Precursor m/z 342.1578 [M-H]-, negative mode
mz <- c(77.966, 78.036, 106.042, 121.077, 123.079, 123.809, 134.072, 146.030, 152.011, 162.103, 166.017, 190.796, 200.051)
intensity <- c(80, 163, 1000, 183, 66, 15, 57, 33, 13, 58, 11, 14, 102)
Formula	C17H21N5O3
Precursor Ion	C17H20N5O3-
Fragments	162.103 C9H12N3-, 134.072 C7H8N3-, 121.077 C7H9N2-, 106.042 C5H4N3-, 78.036 C5H4N-
Smiles	C1(NC(=O)c2c(C)cccc2[N+](=O)[O-])CCc2nnc(C(C)C)n2C1
Instrument	Bruker timsTOF Pro 2
Collision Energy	60 eV
Ccs	184.4
